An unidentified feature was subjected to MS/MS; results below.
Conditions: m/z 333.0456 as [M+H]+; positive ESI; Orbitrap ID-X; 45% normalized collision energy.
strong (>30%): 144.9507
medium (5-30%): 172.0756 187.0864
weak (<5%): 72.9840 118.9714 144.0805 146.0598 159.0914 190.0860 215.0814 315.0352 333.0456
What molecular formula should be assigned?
C16H13ClN2O2S
Detected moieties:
amide; benzene ring; thiophene; aryl chloride
Suggested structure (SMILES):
Cc1coc(-c2cc(NC(=O)c3ccc(Cl)s3)ccc2C)n1
